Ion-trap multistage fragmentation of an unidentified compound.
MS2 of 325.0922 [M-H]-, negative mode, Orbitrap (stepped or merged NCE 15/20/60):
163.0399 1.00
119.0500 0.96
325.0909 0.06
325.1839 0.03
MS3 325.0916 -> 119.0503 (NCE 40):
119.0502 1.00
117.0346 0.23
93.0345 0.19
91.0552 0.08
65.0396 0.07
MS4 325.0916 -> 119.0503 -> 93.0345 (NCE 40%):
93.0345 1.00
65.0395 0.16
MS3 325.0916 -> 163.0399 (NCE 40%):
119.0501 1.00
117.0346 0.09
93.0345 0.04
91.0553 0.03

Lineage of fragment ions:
C15H17O8- -(C7H10O7)-> C8H7O- -(C2H2)-> C6H5O-
C15H17O8- -(C6H10O5)-> C9H7O3-
Question: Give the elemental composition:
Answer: C15H18O8
Question: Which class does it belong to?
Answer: Hydroxycinnamic acids and derivatives
Question: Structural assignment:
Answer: O=C(C=Cc1ccccc1O)OC1OC(CO)C(O)C(O)C1O
Question: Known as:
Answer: beta-D-Glucopyranose, 1-O-[(2E)-3-(2-hydroxyphenyl)-1-oxo-2-propen-1-yl]-
